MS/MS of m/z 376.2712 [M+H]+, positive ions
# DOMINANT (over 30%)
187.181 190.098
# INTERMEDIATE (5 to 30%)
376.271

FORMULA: C20H33N5O2
GROUPS: methoxy, tertiary amine, urea, pyridine, piperazine, pyrrolidine
SMILES: CCCC1CN(C(=O)Nc2cccnc2N2CCCC2)CCN1CCOC
INSTRUMENT: Bruker timsTOF Pro 2
COLLISION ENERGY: 20 eV
CCS: 196.8
